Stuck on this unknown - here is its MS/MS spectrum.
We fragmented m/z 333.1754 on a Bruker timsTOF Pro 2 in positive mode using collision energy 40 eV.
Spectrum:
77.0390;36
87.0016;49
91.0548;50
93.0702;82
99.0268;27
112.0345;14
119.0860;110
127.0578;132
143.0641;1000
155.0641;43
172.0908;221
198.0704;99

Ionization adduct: [M+H]+. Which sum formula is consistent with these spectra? C17H24N4OS. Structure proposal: Cc1ccccc1CCNC(=O)NCc1nnc(C(C)(C)C)s1.
